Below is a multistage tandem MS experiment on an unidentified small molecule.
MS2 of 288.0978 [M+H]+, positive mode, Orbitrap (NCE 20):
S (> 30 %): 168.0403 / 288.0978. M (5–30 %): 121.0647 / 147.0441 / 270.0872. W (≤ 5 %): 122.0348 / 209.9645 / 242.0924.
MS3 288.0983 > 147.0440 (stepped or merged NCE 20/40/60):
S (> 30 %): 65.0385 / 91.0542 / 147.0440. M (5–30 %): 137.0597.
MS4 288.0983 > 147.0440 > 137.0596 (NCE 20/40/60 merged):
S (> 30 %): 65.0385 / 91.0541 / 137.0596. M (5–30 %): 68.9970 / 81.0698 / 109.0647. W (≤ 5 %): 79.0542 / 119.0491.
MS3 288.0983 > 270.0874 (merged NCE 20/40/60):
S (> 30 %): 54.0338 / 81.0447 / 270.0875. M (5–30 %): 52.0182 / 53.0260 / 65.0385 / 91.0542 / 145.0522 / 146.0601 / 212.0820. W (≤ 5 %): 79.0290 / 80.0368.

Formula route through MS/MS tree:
C14H14N3O4+ -(C5H7N3O2)-> C9H7O2+
C14H14N3O4+ -(H2O)-> C14H12N3O3+
1. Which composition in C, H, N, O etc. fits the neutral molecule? C14H13N3O4
2. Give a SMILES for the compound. O=C(O)Cn1ccc(NC(=O)c2ccc3c(c2)CCO3)n1
